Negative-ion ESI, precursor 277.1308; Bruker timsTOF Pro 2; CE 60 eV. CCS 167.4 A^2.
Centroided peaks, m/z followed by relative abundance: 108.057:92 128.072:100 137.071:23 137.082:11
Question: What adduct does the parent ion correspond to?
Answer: [M-H]-
Question: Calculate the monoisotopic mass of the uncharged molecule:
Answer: 278.1379
Question: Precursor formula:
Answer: C13H17N4O3-
Question: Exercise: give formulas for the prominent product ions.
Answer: 137.082 C6H9N4-, 128.072 C6H10NO2-, 108.057 C5H6N3-
Question: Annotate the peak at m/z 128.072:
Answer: C6H10NO2-
Question: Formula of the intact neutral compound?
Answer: C13H18N4O3
Question: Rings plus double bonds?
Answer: 7
Question: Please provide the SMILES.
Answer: CC1(C(=O)O)CCN(C(=O)Cn2cc(C3CC3)nn2)C1
